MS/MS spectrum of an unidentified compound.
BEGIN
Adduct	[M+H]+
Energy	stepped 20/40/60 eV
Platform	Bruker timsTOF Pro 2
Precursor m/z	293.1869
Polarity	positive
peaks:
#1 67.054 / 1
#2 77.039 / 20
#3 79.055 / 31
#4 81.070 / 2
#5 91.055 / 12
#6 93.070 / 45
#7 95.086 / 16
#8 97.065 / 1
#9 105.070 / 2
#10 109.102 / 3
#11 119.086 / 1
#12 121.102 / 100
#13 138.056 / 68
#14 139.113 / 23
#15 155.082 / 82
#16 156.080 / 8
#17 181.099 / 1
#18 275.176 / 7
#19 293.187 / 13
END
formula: C16H24N2O3
groups: amide
name: N-{1-oxaspiro[4.5]decan-4-yl}-5-(propan-2-yl)-1,2-oxazole-3-carboxamide
smiles: CC(C)c1cc(C(=O)NC2CCOC23CCCCC3)no1
